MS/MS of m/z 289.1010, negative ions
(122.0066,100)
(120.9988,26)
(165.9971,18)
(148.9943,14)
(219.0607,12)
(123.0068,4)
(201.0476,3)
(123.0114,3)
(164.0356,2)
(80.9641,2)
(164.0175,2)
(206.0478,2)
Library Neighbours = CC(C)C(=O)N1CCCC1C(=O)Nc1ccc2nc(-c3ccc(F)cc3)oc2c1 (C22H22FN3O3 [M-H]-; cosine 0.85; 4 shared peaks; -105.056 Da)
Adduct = [M-H]-
Candidate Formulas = C12H22ClF3S (0.0 ppm), C15H18N2O2S (-2.1 ppm), C10H18F4N2OS (+2.3 ppm), C7H19FN4O5S (+7.8 ppm); 39 CHNOPSFCl formulas within 10 ppm
Formula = C15H18N2O2S
Smiles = CC1CN(C(=O)c2cc3sccc3[nH]2)CC2(CCC2)O1
Instrument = Bruker timsTOF Pro 2
Collision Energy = 40 eV
Ccs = 180.1
